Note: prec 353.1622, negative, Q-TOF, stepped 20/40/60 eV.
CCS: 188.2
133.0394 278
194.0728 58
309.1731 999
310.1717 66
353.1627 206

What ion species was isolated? [M-H]-
Exact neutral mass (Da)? 354.1692
Formula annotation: C19H22N4O3
Give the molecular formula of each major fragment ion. 309.1731 C18H21N4O-; 194.0728 C12H8N3-; 133.0394 C7H5N2O-
RDBE: 11
Top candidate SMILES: CN1CCC(Nc2ccccc2NC(=O)c2ccc(C(=O)O)nc2)CC1
